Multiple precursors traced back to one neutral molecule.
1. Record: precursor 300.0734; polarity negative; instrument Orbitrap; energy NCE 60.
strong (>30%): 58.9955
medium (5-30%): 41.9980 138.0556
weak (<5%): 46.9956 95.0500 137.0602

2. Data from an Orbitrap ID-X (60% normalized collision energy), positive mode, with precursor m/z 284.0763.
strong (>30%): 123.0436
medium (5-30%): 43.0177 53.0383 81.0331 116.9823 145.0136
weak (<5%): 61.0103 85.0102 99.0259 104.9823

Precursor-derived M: 301.0807 from 300.0734 as [M-H]-; 301.0796 from 284.0763 as [M+H-H2O]+.
FORMULA	C13H19NO3S2
FRAGMENTS	from the [M-H]- precursor, 138.0556 C7H8NO2-, 137.0602 C8H9O2-, 58.9955 C2H3S-, 46.9956 CH3S-, 41.9980 CNO-
SMILES	Cc1cc(C(=O)NCC2(O)CSCCSC2)c(C)o1
